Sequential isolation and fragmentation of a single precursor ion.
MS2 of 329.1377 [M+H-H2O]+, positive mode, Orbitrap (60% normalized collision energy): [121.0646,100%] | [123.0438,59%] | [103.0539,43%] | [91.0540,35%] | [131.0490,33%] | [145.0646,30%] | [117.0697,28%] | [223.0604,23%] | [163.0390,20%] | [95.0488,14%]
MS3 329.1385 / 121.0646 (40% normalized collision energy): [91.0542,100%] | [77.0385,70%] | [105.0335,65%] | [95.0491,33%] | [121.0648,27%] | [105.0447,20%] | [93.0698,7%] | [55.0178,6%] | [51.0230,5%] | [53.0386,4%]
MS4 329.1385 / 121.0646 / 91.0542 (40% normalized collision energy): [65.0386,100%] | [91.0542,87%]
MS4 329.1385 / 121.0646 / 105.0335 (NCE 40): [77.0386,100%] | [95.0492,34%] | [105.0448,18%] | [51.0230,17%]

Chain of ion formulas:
C19H21O5+, minus C11H12O4 gives C8H9O+, minus CH2O gives C7H7+
C19H21O5+, minus C11H12O4 gives C8H9O+, minus CH4 gives C7H5O+
Empirical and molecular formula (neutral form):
C19H22O6
Into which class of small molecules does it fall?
Linear diarylheptanoids
State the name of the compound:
1,7-bis(3,4-dihydroxyphenyl)-6-hydroxy-heptan-3-one
Molecular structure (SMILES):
O=C(CCc1ccc(O)c(O)c1)CCC(O)Cc1ccc(O)c(O)c1
